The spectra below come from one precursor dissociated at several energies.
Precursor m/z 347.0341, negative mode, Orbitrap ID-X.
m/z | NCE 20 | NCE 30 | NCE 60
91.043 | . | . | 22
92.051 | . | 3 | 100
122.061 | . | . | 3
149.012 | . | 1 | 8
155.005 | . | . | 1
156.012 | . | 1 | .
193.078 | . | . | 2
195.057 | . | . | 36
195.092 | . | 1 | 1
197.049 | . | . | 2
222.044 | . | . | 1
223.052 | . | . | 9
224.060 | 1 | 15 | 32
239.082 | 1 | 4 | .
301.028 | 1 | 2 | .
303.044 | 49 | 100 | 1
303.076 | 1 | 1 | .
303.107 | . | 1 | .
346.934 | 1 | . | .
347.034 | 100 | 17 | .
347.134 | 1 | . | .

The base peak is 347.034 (C15H11N2O6S-) when the collision energy is low and 92.051 (C6H6N-) when it is high.
{"adduct": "[M-H]-", "fragments": "303.044 C14H11N2O4S-; 92.051 C6H6N-; 91.043 C6H5N-", "formula": "C15H12N2O6S", "smiles": "Cn1c(=O)oc2cc(S(=O)(=O)Nc3ccccc3C(=O)O)ccc21"}
